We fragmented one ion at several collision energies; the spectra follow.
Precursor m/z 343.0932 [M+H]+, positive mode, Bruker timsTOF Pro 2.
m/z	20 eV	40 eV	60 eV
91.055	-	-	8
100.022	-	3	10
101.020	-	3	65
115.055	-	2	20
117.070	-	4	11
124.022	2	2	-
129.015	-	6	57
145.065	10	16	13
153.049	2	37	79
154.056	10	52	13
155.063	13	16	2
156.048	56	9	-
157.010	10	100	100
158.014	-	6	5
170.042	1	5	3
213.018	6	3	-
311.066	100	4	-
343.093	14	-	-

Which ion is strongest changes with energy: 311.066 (C14H13F2N2O2S+) at the low end, 157.010 (C7H3F2O2+) at the high end.
1. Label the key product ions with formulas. 311.066 C14H13F2N2O2S+; 157.010 C7H3F2O2+; 156.048 C7H10NOS+; 154.056 C7H10N2S+; 153.049 C7H9N2S+; 129.015 C6H3F2O+; 101.020 C5H3F2+
2. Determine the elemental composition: C15H16F2N2O3S
3. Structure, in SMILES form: COC(C)c1nc(CN(C)C(=O)c2cc(F)c(O)c(F)c2)cs1
4. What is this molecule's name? 3,5-difluoro-4-hydroxy-N-{[2-(1-methoxyethyl)-1,3-thiazol-4-yl]methyl}-N-methylbenzamide
